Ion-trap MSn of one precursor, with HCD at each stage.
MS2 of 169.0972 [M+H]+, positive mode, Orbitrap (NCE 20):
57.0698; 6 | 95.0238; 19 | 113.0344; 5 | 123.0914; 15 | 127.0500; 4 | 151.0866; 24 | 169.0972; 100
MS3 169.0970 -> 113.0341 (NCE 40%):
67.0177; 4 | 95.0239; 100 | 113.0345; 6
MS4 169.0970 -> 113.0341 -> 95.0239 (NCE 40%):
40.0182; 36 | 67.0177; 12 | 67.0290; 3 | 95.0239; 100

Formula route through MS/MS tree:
C8H13N2O2+ -(C4H8)-> C4H5N2O2+ -(H2O)-> C4H3N2O+
FORMULA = C8H12N2O2
SMILES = CC(C)Cn1ccc(C(=O)O)n1
NAME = 1-ISOBUTYL-1H-PYRAZOLE-3-CARBOXYLIC ACID
